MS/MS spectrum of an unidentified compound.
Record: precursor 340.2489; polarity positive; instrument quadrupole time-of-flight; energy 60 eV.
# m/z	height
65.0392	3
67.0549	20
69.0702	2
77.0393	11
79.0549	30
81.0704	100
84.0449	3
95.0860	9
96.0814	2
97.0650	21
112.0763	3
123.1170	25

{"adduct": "[M+H]+", "formula": "C19H33NO4", "groups": "amide, alcohol, morpholine", "smiles": "CC1CN(C(=O)C(C)(C)C2CCC(O)CC2)CC2(CCCOC2)O1"}
